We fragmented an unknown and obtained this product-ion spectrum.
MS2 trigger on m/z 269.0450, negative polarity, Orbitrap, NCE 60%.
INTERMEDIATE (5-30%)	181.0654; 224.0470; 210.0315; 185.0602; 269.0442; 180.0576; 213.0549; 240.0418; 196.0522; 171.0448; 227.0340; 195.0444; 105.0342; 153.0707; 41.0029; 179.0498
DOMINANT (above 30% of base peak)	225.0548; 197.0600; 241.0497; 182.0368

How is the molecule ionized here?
[M-H]-
Assigned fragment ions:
241.0497 C14H9O4-, 225.0548 C14H9O3-, 224.0470 C14H8O3-, 210.0315 C13H6O3-, 197.0600 C13H9O2-, 185.0602 C12H9O2-, 182.0368 C12H6O2-, 181.0654 C13H9O-
Ion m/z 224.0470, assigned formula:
C14H8O3-
Molecular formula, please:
C15H10O5
Compute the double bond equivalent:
11
NPClassifier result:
Polyketides; Polycyclic aromatic polyketides
Which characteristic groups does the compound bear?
ketone, phenol, benzene ring
Title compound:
emodin
Propose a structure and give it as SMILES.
Cc1cc(O)c2c(c1)C(=O)c1cc(O)cc(O)c1C2=O
